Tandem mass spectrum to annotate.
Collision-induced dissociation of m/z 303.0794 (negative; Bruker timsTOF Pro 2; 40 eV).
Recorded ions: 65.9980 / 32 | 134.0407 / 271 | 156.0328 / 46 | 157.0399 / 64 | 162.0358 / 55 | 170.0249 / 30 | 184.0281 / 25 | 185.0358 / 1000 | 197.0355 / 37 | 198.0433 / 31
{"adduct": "[M-H]-", "formula": "C15H13FN2O4", "smiles": "O=C(O)C1CCN(C(=O)c2ncoc2-c2ccccc2F)C1"}
